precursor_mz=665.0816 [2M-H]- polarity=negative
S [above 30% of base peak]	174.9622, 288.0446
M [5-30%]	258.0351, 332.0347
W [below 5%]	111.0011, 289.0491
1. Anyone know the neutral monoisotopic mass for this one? 333.0438
2. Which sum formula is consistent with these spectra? C13H16ClNO5S
3. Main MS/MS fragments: 174.9622 C6H4ClO2S-
4. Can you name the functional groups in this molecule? carboxylic acid; methoxy; sulfonamide; benzene ring; pyrrolidine; aryl chloride
5. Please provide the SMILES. OC(=O)c1cc(Cl)cc(S(=O)(=O)N2CCC(C)C2)c1OC
6. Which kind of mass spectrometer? Bruker timsTOF Pro 2
7. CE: 40 eV
8. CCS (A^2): 231.1
